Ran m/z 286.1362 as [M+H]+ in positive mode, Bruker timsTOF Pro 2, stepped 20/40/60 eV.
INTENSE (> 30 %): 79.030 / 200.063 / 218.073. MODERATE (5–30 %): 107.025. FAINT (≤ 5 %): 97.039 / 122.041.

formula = C16H16FN3O
groups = amide, benzene ring, aryl fluoride
smiles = Fc1ccccc1N(C(=O)c1cnccn1)C1CCCC1
